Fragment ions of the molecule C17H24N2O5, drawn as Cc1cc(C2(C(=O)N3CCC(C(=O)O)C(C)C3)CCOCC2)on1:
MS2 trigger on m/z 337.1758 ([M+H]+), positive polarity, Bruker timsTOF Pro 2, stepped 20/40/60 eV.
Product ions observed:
82.029 26
108.081 7
126.092 11
136.077 51
166.087 82
291.171 31
319.166 20
337.177 100
CCS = 173.7
